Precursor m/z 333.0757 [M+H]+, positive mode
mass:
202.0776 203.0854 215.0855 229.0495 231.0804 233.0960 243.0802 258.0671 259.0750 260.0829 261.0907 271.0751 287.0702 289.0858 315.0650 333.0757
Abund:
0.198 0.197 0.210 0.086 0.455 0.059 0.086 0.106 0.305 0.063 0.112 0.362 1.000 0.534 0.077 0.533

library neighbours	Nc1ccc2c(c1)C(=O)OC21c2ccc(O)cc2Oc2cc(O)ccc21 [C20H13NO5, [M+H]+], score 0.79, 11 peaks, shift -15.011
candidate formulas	C20H12O5 (-0.2 ppm), C13H17F5S2 (-2.3 ppm), C21H13FOS (+3.9 ppm); 48 CHNOPSFCl formulas within 5 ppm
formula	C20H12O5
neutral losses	CO2 (carbon dioxide) to 289.0858, CH2O2 (formic acid (or H2O + CO)) to 287.0702
rdbe	15
name	fluorescein
smiles	O=C1OC2(c3ccc(O)cc3Oc3cc(O)ccc32)c2ccccc21
instrument	Orbitrap ID-X
collision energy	NCE 60%
